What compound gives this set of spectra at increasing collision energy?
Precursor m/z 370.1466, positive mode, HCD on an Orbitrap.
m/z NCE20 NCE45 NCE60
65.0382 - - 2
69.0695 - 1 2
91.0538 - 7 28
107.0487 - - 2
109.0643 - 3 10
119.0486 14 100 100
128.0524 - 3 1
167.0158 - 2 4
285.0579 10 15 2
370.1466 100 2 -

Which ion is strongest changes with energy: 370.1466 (C21H24NO3S+) at the low end, 119.0486 (C8H7O+) at the high end.
What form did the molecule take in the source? [M+H]+. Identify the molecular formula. C21H23NO3S. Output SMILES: N1(C(=S)c2ccc(OC)c(OC(=O)c3cccc(C)c3)c2)CCCCC1.
